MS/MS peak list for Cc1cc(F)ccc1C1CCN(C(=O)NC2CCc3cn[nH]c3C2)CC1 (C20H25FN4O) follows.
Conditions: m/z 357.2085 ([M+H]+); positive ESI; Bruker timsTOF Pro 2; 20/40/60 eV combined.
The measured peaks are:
> 30 %: 121.077,194.135 [C12H17FN+]
5–30 %: 123.061 [C8H8F+],220.114 [C13H15FNO+],357.210 [C20H26FN4O+]
≤ 5 %: 84.082 [C5H10N+],94.066,177.108 [C12H14F+],237.140 [C13H18FN2O+]
